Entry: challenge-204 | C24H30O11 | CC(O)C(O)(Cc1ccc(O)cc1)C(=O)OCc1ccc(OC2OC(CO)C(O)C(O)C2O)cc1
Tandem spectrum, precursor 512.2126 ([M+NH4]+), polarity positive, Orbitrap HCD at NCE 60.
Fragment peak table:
67.054:0.021 C5H7+|69.070:0.024|95.085:0.341 C7H11+|107.049:1.000 C7H7O+|109.101:0.052|113.096:0.472|137.096:0.031 C9H13O+
